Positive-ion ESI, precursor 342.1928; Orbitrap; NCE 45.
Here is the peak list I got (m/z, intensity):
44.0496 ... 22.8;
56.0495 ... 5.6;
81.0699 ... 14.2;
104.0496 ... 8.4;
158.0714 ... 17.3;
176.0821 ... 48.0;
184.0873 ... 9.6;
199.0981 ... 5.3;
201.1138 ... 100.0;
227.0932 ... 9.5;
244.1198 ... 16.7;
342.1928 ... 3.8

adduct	[M+H]+
neutral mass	341.1852
formula	C18H23N5O2
smiles	O=C(NC1CCC(O)CC1)N1CCn2c(nnc2-c2ccccc2)C1
